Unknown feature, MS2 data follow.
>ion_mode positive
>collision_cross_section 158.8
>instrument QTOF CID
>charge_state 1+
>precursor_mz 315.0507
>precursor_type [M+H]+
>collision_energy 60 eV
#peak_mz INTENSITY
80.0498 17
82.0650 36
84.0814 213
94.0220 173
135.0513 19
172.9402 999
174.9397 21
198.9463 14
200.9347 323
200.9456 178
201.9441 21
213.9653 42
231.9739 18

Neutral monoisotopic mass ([M+H]+): 315.0507 - 1.0073 = 314.0434 Da
The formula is C13H16BrFN2O (+1.3 ppm, RDBE 6).
Going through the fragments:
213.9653 C8H6BrFN+, loss of C5H11NO
200.9347 C7H3BrFO+, loss of C6H14N2
172.9402 C6H3BrF+, loss of C7H14N2O
94.0220 C6H3F+, loss of C7H14BrN2O
84.0814 C5H10N+, loss of C8H7BrFNO; tetrahydropyridinium (piperidine type)
Interpreted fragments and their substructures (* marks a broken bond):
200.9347 *C(=O)c1cc(F)ccc1Br
172.9402 *c1cc(F)ccc1Br
94.0220 *c1ccc(F)cc1*
84.0814 *C1CCNCC1
The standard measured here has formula C13H16BrFN2O and structure CN(C(=O)c1cc(F)ccc1Br)C1CCNCC1.
